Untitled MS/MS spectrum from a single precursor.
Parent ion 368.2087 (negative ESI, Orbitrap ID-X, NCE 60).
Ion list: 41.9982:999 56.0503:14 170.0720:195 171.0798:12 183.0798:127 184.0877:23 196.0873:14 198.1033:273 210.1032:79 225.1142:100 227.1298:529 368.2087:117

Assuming [M-H]-, subtracting the adduct gives 368.2087 + 1.0073 = 369.2160 Da for the neutral.
How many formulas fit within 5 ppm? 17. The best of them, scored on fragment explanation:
C12H31N7O4S +0.4 ppm, 100%
C20H27N5O2 -1.4 ppm, 100%
C11H29FN9O2P -1.7 ppm, 85%
Candidate C20H27N5O2 preferred (-1.4 ppm, RDBE 10); candidates such as C12H31N7O4S achieve the same coverage only with more heteroatom kinds.
The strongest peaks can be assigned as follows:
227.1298 C13H15N4-, loss of C7H11NO2
225.1142 C13H13N4-, loss of C7H13NO2
210.1032 C13H12N3-, loss of C7H14N2O2
198.1033 C12H12N3-, loss of C8H14N2O2
183.0798 C11H9N3-, loss of C9H17N2O2
170.0720 C10H8N3-, loss of C10H18N2O2
41.9982 CNO-, loss of C19H26N4O; cyanate
Explained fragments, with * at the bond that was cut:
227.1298 *N1CCC(c2nc(-c3ccccc3)n[nH]2)CC1
225.1142 *N1CCC(c2nc(-c3ccccc3)n[nH]2)CC1
210.1032 *CCC(CC*)c1nc(-c2ccccc2)n[nH]1
On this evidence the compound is N-methyl-N-(oxan-4-yl)-4-(3-phenyl-1H-1,2,4-triazol-5-yl)piperidine-1-carboxamide (C20H27N5O2), SMILES CN(C(=O)N1CCC(c2nc(-c3ccccc3)n[nH]2)CC1)C1CCOCC1.
